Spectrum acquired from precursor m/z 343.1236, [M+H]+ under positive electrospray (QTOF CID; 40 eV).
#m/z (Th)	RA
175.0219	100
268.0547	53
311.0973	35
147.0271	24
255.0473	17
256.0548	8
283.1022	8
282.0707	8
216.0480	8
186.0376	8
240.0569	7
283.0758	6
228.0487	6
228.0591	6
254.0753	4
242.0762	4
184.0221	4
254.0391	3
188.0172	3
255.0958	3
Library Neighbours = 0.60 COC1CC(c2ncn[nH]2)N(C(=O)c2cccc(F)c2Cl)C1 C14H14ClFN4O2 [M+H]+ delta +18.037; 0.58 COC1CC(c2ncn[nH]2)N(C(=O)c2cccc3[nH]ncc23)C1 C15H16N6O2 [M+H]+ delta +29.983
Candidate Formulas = C17H24ClO3P (+3.4 ppm), C17H18N4O2S (+3.7 ppm), C11H20ClF5N2O2 (+8.7 ppm); 75 CHNOPSFCl formulas within 10 ppm
Formula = C17H18N4O2S
Fragments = 311.0973 C16H15N4OS+, 268.0547 C14H10N3OS+, 175.0219 C10H7OS+
Rdbe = 11
Smiles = COCc1c(C(=O)N2CCn3c(C)nnc3C2)sc2ccccc12
